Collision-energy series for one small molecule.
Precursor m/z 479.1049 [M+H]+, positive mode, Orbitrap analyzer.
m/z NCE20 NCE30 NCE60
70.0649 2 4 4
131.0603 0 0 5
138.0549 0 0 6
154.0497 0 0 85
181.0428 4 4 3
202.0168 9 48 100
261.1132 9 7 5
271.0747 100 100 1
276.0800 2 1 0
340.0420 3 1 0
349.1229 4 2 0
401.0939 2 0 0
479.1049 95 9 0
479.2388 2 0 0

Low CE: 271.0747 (C11H15N2O4S+) most intense. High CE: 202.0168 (C7H8NO4S+) most intense.
fragments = 271.0747 C11H15N2O4S+; 202.0168 C7H8NO4S+
formula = C20H22N4O6S2
smiles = COC(=O)c1cc(S(=O)(=O)N2CCCC2C(=O)Nc2nc3ccc(OC)cc3s2)cn1C
